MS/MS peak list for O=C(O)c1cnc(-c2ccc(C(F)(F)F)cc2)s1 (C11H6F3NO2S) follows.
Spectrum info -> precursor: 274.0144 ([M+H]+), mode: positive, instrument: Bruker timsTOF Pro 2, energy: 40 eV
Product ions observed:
LOW [below 5%]: [145.026 [C7H4F3+], 159.043, 169.999, 183.008, 190.994]
MID [5-30%]: [172.037, 190.007, 210.019 [C10H6F2NS+], 228.008 [C10H5F3NS+], 232.020]
HIGH [above 30% of base peak]: [188.998, 230.025 [C10H7F3NS+], 274.014 [C11H7F3NO2S+]]
